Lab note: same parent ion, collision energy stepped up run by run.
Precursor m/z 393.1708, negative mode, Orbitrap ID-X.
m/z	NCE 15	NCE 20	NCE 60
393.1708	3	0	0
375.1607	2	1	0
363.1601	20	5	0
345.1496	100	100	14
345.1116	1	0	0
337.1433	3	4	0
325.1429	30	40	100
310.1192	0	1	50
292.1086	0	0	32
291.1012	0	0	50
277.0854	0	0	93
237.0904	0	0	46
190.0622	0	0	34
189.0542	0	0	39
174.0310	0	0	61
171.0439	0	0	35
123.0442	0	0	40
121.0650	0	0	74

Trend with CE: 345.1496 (C20H22FO4-) dominant early, 325.1429 (C20H21O4-) dominant late.
What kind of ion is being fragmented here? [M-H]-
Note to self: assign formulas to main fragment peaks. 363.1601 C20H24FO5-; 345.1496 C20H22FO4-; 325.1429 C20H21O4-; 310.1192 C19H18O4-; 292.1086 C19H16O3-; 190.0622 C11H10O3-; 171.0439 C11H7O2-; 123.0442 C7H7O2-
Empirical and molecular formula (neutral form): C21H27FO6
So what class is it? Steroids and steroid derivatives / Hydroxysteroids
What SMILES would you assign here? CC12C=CC(=O)C=C1CCC1C3CC(O)C(O)(C(=O)CO)C3(C)CC(O)C12F
What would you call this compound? triamcinolone
